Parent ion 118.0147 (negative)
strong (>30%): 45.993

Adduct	[M-H]-
Candidate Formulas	C3H5NO4 (+1.0 ppm)
Formula	C3H5NO4
Fragments	45.993 NO2-
Rdbe	2
Class	Organic 1,3-dipolar compounds > Allyl-type 1,3-dipolar organic compounds > Organic nitro compounds
Name	3-nitropropionic acid
Smiles	O=C(O)CC[N+](=O)[O-]
Instrument	Orbitrap ID-X
Collision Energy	NCE 20%
